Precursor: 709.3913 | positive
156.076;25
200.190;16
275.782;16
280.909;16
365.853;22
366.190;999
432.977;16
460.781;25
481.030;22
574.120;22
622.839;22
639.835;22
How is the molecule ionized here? [2M+Na]+. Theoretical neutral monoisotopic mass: 343.2008. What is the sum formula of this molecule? C18H25N5O2. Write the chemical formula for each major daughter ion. 366.190 C18H25N5NaO2+. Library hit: N-{[4-(2-methylpropyl)morpholin-2-yl]methyl}-1-phenyl-1H-1,2,3-triazole-4-carboxamide. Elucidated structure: CC(C)CN1CCOC(CNC(=O)c2cn(-c3ccccc3)nn2)C1. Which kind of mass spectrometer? Bruker timsTOF Pro 2. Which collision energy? 60 eV. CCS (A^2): 289.0.
